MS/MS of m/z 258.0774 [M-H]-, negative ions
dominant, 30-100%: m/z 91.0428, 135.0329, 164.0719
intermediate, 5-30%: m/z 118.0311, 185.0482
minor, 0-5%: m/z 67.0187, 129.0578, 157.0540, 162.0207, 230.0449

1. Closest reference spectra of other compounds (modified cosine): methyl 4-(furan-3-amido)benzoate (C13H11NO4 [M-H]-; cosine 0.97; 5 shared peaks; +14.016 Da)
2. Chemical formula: C14H13NO4
3. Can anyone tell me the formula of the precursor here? C14H12NO4-
4. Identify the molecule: ethyl 4-(furan-3-amido)benzoate
5. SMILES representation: CCOC(=O)c1ccc(NC(=O)c2ccoc2)cc1
6. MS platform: Bruker timsTOF Pro 2
7. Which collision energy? 40 eV
8. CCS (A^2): 161.5
